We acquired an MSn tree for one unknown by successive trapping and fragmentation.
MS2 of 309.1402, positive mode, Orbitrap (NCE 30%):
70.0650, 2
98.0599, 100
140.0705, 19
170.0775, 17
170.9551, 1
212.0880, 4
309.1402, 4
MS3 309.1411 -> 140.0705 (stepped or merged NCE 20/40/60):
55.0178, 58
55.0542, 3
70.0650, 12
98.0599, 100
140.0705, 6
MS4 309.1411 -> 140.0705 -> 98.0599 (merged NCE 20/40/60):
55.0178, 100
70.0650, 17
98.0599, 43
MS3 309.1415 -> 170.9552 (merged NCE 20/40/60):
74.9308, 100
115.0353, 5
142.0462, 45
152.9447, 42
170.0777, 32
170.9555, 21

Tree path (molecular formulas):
C16H19F2N2O2+ -(C9H9F2N)-> C7H10NO2+ -(C2H2O)-> C5H8NO+
ADDUCT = [M+H]+
FORMULA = C16H18F2N2O2
SMILES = C1CC(=O)NC(CC(=O)N2CCCc3cc(F)c(F)cc32)C1
